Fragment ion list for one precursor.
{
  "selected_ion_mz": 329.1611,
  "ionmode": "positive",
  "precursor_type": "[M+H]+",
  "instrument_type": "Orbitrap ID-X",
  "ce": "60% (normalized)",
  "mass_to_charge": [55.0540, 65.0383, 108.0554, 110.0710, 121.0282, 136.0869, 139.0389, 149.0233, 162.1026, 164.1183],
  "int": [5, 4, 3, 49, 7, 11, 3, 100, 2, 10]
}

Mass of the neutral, [M+H]+ basis: 329.1611 - 1.0073 = 328.1538 Da
My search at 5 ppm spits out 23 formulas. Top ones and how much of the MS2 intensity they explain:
C17H20N4O3 +0.9 ppm, 100%
C15H22F2N4S +1.5 ppm, 96%
C14H21FN4O4 -2.6 ppm, 100%
Coverage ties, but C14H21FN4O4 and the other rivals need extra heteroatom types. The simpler C17H20N4O3 is right (+0.9 ppm; RDBE 10).
Explained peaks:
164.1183 C9H14N3+, loss of C8H7NO3
149.0233 C8H5O3+, loss of C9H16N4
136.0869 C7H10N3+, loss of C10H11NO3
121.0282 C7H5O2+, loss of C10H16N4O
110.0710 C5H8N3+, loss of C12H13NO3
108.0554 C5H6N3+, loss of C12H15NO3
65.0383 C5H5+, loss of C12H16N4O3
55.0540 C4H7+, loss of C13H14N4O3
Result: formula C17H20N4O3, SMILES Cc1cc(N2CCC(NC(=O)c3ccc4c(c3)OCO4)CC2)n[nH]1
